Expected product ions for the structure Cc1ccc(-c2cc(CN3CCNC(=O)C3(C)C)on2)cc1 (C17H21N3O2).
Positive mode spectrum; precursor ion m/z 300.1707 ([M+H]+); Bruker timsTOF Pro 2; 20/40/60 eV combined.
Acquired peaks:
strong (>30%): 272.1764
medium (5-30%): 84.0821 91.0555 112.0768 113.1083 132.0815 141.1030 144.0816 189.1031 215.1185 229.1344 300.1721
weak (<5%): 118.0659 158.0969 171.0935 172.1130 187.1236
